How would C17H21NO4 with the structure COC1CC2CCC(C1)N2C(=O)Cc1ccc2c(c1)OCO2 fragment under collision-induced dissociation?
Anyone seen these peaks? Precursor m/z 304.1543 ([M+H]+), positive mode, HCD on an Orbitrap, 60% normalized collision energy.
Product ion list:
high (> 30 %): 135.0436; 84.0804; 68.0491
mid (5–30 %): 93.0695; 142.1223; 67.0539; 91.0538; 123.0800
